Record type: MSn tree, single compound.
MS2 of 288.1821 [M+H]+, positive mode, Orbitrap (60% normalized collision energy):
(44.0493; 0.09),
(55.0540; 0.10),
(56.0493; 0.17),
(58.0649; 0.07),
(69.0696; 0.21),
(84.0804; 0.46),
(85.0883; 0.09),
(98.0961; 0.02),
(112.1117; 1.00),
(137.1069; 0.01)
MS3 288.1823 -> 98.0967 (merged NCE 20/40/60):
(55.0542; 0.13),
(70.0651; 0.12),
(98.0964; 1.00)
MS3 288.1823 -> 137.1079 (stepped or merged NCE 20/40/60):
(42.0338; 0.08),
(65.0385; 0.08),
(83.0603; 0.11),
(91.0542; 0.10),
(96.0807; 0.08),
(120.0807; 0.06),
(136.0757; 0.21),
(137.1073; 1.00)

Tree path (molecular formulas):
C15H22N5O+ -(C9H10N4O)-> C6H12N+
{"formula": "C15H21N5O", "smiles": "OCc1cccc(-c2cn(CCN3CCCCC3)nn2)n1"}
